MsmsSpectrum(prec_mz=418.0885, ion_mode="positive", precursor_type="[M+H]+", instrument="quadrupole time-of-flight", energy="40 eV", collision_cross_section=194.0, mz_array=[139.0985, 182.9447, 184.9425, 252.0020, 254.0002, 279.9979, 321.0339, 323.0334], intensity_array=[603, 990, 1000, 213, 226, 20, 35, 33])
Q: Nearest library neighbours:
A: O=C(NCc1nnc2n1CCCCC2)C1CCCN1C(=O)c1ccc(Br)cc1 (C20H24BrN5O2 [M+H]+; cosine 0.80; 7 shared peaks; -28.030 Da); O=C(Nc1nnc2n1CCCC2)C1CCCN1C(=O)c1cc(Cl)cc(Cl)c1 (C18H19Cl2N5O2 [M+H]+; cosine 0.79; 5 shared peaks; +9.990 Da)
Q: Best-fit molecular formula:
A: C18H20BrN5O2
Q: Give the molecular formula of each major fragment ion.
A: 252.0020 C11H11BrNO+, 182.9447 C7H4BrO+, 139.0985 C6H11N4+
Q: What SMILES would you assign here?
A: C1CCc2nnc(NC(=O)C3CCCN3C(=O)c3ccc(Br)cc3)n2C1
